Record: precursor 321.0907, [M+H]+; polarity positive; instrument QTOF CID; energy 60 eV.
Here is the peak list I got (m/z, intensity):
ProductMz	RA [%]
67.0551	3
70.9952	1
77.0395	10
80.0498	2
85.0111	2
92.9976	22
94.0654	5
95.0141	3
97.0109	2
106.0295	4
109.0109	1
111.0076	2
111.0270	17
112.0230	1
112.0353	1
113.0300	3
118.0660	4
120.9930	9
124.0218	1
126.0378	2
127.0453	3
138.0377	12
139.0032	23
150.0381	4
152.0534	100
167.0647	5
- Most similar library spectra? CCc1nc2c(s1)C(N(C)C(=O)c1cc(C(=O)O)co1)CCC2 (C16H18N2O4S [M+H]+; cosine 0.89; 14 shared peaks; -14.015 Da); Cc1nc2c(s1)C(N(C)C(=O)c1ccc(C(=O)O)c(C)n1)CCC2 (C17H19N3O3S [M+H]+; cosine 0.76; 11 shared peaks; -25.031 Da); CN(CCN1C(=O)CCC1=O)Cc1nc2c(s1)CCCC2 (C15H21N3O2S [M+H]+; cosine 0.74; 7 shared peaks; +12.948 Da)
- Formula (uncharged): C15H16N2O4S
- Main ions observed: 167.0647 C8H11N2S+; 152.0534 C8H10NS+; 139.0032 C6H3O4+; 138.0377 C7H8NS+; 120.9930 C6HO3+; 111.0270 C6H7S+; 94.0654 C6H8N+; 92.9976 C5HO2+
- Connectivity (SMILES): C1CCc2nc(C)sc2C1N(C)C(=O)c1cc(C(=O)O)co1
